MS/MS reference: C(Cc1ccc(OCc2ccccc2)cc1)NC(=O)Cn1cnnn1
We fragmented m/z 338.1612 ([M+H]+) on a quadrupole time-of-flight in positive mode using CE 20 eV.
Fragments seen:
30-100%: 91.055 [C7H7+] | 5-30%: 338.161 [C18H20N5O2+],211.112 [C15H15O+],133.065 [C9H9O+],100.051,190.098 | 0-5%: 282.161,310.155,226.124 [C15H16NO+]
Collision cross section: 176.8
